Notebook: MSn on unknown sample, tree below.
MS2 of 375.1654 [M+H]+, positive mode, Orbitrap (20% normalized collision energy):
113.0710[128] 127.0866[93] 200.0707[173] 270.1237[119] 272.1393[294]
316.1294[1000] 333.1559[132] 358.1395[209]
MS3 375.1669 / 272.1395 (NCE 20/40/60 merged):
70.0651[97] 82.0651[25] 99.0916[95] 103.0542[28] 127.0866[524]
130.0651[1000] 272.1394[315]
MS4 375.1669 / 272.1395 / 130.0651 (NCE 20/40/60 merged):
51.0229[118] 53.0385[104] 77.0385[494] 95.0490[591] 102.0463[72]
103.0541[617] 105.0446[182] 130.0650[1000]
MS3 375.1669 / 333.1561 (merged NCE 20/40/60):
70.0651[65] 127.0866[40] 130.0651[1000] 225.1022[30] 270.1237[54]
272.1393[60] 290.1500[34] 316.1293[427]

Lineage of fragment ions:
C18H23N4O5+, minus C3H5NO3 gives C15H18N3O2+, minus C6H10N2O2 gives C9H8N+
C18H23N4O5+, minus C2H2O gives C16H21N4O4+
Q: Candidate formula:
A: C18H22N4O5
Q: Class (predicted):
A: Carboxylic acids and derivatives / Amino acids, peptides, and analogues
Q: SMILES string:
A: O=C(N)NCCCC(NC(=O)Cn1cc(C(C)=O)c2ccccc21)C(=O)O
